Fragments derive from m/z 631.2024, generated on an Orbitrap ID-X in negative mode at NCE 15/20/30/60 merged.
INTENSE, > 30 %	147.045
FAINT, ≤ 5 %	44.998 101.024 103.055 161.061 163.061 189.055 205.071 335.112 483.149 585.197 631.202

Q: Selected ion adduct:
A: [M+HCOO]-
Q: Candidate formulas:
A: C30H34O12 (-1.4 ppm), C35H30F4N2S (-4.1 ppm), C29H35ClN4O5S (+4.3 ppm); 351 CHNOPSFCl formulas within 5 ppm
Q: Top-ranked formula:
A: C30H34O12
Q: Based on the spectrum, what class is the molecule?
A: Cinnamic acids and derivatives / Cinnamic acid esters
Q: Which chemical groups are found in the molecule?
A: ester; alcohol; glycoside; benzene ring
Q: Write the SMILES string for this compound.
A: C(=Cc1ccccc1)C(=O)OC1OC(COC2OC(C)C(O)C(O)C2OC(=O)C=Cc2ccccc2)C(O)C(O)C1O
